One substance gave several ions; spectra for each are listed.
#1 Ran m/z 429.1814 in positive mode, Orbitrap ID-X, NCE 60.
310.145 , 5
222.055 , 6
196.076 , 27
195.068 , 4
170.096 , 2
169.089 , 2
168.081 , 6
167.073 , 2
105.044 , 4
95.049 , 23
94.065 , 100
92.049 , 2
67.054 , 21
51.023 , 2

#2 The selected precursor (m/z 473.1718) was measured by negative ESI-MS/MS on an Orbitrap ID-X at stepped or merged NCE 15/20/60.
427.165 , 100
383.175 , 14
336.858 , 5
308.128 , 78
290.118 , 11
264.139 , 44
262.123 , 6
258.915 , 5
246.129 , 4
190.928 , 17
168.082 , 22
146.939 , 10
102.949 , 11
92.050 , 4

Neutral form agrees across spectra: 428.1741 from 429.1814 as [M+H]+, 428.1736 from 473.1718 as [M+HCOO]-.
FORMULA: C26H24N2O4
FRAGMENTS: from the [M+HCOO]- precursor, 427.165 C26H23N2O4-; 383.175 C25H23N2O2-; 308.128 C19H18NO3-; 264.139 C18H18NO-; 168.082 C12H10N-
SMILES: O=C(Nc1ccccc1)Nc1ccc(-c2ccc(C(=O)C3CCCC3C(=O)O)cc2)cc1
